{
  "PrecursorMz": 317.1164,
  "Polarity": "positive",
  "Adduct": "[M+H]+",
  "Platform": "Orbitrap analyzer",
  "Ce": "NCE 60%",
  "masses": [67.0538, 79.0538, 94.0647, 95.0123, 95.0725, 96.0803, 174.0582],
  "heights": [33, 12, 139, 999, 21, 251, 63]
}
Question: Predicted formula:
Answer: C13H20N2O5S
Question: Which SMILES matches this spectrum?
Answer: O=C(NCC1(OC)CCN(S(C)(=O)=O)CC1)c1ccoc1
